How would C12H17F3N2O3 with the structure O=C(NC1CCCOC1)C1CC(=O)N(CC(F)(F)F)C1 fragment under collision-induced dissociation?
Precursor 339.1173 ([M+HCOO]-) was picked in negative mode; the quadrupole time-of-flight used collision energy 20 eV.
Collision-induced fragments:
strong (>30%): 182.0820 [C9H12NO3-] 273.1051 [C12H15F2N2O3-] 293.1118 [C12H16F3N2O3-]
weak (<5%): 253.0994 [C12H14FN2O3-]
